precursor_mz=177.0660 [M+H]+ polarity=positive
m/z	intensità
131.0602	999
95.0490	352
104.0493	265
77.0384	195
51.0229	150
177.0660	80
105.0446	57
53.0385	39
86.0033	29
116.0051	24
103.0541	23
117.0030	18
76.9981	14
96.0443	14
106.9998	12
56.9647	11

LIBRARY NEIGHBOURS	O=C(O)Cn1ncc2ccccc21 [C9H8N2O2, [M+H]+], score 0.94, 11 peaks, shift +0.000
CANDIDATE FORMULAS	C9H8N2O2 (+0.8 ppm)
FORMULA	C9H8N2O2
PRECURSOR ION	C9H9N2O2+
SMILES	O=C(O)Cc1[nH]nc2ccccc12
NAME	2-(1H-indazol-3-yl)acetic acid
INSTRUMENT	Orbitrap ID-X, MSn scans merged into one pseudo-MS2
COLLISION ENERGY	merged NCE 15/20/30/40/60
